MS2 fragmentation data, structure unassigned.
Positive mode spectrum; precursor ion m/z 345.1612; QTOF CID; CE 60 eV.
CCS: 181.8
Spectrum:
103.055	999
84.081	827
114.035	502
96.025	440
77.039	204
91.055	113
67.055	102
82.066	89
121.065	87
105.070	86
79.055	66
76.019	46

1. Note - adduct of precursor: [M+H-2H2O]+
2. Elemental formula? C22H24N2O4
3. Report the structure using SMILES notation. O=C(O)c1ccc(CCC(=O)N2CCCN(C(=O)c3ccccc3)CC2)cc1
